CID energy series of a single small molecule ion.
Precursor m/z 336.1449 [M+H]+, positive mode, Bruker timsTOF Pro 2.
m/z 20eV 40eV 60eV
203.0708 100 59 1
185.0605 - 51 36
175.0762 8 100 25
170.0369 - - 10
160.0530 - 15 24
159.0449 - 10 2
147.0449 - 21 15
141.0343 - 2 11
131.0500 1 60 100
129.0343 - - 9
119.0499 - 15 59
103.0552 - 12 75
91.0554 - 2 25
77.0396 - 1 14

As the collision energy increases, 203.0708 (C12H11O3+) gives way to 131.0500 (C9H7O+) as the dominant ion.
1. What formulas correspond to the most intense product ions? 203.0708 C12H11O3+, 185.0605 C12H9O2+, 175.0762 C11H11O2+, 160.0530 C10H8O2+, 159.0449 C10H7O2+, 147.0449 C9H7O2+, 141.0343 C10H5O+, 131.0500 C9H7O+
2. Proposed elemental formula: C17H21NO6
3. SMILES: COCCN(CC(=O)O)C(=O)C1CC1c1ccc2c(c1)OCCO2
